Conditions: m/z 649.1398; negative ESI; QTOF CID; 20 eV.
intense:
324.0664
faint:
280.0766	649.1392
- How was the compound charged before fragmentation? [2M-H]-
- What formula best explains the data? C13H15N3O5S
- Give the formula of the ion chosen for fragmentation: C26H29N6O10S2-
